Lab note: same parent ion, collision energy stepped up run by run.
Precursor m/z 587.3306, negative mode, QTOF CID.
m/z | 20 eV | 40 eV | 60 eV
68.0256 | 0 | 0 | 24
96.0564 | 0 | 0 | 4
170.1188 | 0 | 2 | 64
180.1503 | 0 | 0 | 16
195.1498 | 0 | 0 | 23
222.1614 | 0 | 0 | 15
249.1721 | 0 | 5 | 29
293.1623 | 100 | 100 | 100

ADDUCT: [2M-H]-
FORMULA: C14H22N4O3
SMILES: C1(CC(NC(=O)C(C)n2cncn2)C(=O)O)CCCCC1
